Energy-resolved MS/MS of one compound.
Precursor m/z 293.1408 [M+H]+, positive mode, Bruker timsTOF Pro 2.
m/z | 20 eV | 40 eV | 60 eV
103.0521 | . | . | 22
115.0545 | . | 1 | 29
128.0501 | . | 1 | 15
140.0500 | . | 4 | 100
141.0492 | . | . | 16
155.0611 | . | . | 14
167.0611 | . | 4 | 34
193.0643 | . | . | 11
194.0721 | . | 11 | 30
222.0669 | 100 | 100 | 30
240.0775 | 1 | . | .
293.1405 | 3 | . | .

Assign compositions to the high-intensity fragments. 222.0669 C13H8N3O+, 194.0721 C12H8N3+
Empirical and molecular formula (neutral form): C17H16N4O
Can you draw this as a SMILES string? N(C)(C(=O)c1cnn2c(-c3ccccc3)ccnc12)C1CC1
